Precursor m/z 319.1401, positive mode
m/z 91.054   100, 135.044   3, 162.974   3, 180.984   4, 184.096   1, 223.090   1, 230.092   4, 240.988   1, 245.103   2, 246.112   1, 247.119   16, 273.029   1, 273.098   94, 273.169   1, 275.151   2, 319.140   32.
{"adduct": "[M+H]+", "formula": "C15H18N4O4", "precursor_ion": "C15H19N4O4+", "neutral_losses": "C2H6O (ethanol) to 273.098", "diagnostic_ions": "91.054 = benzyl/tropylium", "smiles": "CN(C(=O)OCC)c1c(N)n(Cc2ccccc2)c(=O)[nH]c1=O", "instrument": "Orbitrap ID-X", "collision_energy": "NCE 20%"}
